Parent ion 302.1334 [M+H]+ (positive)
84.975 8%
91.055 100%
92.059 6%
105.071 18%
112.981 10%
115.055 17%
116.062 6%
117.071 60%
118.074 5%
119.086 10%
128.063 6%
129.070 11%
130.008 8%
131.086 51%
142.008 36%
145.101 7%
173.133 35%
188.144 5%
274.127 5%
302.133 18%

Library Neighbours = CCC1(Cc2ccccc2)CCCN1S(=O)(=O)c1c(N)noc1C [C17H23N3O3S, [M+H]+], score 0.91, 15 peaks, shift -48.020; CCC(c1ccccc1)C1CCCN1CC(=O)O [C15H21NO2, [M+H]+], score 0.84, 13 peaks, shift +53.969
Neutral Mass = 301.1249
Candidate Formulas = C16H19N3OS (+4.1 ppm), C18H17F2NO (-5.6 ppm), C13H17F2N3O3 (+7.7 ppm), C13H15N7O2 (-8.6 ppm), C9H16FN9S (+9.2 ppm); 32 CHNOPSFCl formulas within 10 ppm
Formula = C16H19N3OS
Precursor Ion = C16H20N3OS+
Fragments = 173.133 C13H17+; 142.008 C4H4N3OS+; 131.086 C10H11+; 129.070 C10H9+; 117.071 C9H9+; 115.055 C9H7+; 105.071 C8H9+; 91.055 C7H7+
Smiles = CCC(c1ccccc1)C1CCCN1C(=O)c1csnn1
Instrument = Bruker timsTOF Pro 2
Collision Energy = stepped 20/40/60 eV
Ccs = 164.0
